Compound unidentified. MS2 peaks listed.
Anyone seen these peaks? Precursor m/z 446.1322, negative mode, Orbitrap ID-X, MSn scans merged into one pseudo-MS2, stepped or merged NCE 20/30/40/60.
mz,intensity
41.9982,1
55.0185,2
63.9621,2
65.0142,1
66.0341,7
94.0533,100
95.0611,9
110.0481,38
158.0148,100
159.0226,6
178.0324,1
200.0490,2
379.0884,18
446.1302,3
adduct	[M-H]-
formula	C20H25N5O3S2
name	EiM08-39276
smiles	Cc1n[nH]c(C)c1S(=O)(=O)N1CCN(C(=O)CC(c2ccsc2)n2cccc2)CC1
